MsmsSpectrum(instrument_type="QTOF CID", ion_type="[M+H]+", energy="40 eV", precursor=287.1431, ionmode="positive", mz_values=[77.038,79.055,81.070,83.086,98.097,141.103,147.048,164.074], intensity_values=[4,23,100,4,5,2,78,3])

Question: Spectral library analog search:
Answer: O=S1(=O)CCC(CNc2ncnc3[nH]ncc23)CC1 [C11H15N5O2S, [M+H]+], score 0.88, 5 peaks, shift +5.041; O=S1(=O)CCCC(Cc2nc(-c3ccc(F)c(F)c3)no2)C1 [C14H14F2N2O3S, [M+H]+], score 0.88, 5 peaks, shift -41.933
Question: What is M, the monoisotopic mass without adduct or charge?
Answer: 286.1351
Question: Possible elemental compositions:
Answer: C13H22N2O3S (+2.5 ppm), C16H18F4 (+4.8 ppm), C14H15FN6 (+5.6 ppm), C9H22N2O8 (-6.3 ppm), C15H20F2O3 (-7.8 ppm); 26 CHNOPSFCl formulas within 10 ppm
Question: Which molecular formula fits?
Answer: C13H22N2O3S
Question: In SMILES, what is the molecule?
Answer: C#CC(NC(=O)NCC1CCS(=O)(=O)CC1)C(C)C
